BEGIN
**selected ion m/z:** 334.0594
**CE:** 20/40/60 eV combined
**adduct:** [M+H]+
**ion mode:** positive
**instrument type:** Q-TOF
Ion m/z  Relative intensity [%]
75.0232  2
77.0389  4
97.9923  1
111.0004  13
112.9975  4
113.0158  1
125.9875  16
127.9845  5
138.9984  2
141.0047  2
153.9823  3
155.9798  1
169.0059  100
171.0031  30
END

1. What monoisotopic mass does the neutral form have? 333.0516
2. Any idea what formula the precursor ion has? C15H13ClN3O4+
3. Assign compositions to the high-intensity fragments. 169.0059 C8H6ClO2+; 111.0004 C6H4Cl+; 77.0389 C6H5+
4. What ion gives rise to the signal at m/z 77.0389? C6H5+
5. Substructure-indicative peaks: 77.0389 = phenyl
6. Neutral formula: C15H12ClN3O4
7. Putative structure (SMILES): COc1cc(Cl)ccc1C(=O)NCc1noc(-c2ccco2)n1
